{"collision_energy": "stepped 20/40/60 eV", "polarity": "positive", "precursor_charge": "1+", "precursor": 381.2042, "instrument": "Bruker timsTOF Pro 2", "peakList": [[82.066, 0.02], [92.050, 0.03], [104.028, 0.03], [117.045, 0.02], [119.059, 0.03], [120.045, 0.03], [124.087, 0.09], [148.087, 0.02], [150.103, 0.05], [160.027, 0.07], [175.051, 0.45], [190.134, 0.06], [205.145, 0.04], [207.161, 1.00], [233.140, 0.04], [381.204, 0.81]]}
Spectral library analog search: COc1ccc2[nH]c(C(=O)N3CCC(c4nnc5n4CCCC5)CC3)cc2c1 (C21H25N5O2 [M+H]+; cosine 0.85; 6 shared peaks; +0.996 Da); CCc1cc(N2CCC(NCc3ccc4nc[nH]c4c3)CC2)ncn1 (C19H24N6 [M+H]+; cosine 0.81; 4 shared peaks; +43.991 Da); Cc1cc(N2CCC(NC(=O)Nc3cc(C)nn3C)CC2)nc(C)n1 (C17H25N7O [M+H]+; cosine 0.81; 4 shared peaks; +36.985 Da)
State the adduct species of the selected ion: [M+H]+
What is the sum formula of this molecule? C20H24N6O2
Formula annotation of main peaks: 207.161 C11H19N4+; 190.134 C11H16N3+; 175.051 C9H7N2O2+; 150.103 C8H12N3+; 124.087 C6H10N3+
Structure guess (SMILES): COc1cccc2c(C(=O)N3CCC(c4nnc5n4CCCC5)CC3)n[nH]c12
Structure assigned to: 7-methoxy-3-(4-{5H,6H,7H,8H-[1,2,4]triazolo[4,3-a]pyridin-3-yl}piperidine-1-carbonyl)-1H-indazole
